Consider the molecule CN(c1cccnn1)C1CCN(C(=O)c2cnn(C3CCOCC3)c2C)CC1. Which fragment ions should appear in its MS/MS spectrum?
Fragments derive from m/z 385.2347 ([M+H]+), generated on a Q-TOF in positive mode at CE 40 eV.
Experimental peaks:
- S (above 30% of base peak): 193.0976 [C10H13N2O2+], 109.0400 [C5H5N2O+]
- M (5-30%): 219.1244 [C11H15N4O+]
- W (below 5%): 163.0870 [C9H11N2O+], 110.0718 [C5H8N3+]
